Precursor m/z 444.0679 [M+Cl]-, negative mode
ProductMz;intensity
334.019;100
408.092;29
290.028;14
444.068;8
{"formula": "C18H24BrN3O3", "fragments": "408.092 C18H23BrN3O3-; 334.019 C14H13BrN3O2-", "smiles": "CC(C)(C)OC(=O)N1C2CCC(C2)C1C(=O)Nc1ccc(Br)cc1N", "instrument": "Orbitrap ID-X", "collision_energy": "20% (normalized)"}
